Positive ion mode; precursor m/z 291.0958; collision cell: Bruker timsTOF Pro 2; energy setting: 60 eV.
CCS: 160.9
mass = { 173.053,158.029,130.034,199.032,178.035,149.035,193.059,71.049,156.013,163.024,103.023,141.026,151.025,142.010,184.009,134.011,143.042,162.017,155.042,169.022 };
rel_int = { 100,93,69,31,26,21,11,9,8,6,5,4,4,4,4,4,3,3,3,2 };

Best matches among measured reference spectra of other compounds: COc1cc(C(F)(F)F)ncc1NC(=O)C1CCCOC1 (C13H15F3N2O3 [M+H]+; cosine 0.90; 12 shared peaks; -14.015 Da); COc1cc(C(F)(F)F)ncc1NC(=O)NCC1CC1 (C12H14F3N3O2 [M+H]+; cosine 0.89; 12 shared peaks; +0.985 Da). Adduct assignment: [M+H]+. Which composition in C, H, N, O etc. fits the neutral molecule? C12H13F3N2O3. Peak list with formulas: 199.032 C8H5F2N2O2+, 193.059 C7H8F3N2O+, 178.035 C6H5F3N2O+. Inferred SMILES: COc1cc(C(F)(F)F)ncc1NC(=O)C1CCCO1.
